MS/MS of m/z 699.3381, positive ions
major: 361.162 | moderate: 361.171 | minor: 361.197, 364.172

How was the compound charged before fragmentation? [2M+Na]+. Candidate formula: C19H22N4O2. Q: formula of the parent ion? C38H44N8NaO4+. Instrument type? Bruker timsTOF Pro 2. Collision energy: 20 eV. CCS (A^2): 260.6.
